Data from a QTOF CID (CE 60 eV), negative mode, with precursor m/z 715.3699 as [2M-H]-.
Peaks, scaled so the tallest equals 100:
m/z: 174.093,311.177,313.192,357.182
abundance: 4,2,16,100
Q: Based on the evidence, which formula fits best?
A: C20H26N2O4
Q: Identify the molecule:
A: 3-{1-[4-(2-oxopiperidin-1-yl)benzoyl]piperidin-3-yl}propanoic acid
Q: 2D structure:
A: O=C(O)CCC1CCCN(C(=O)c2ccc(N3CCCCC3=O)cc2)C1
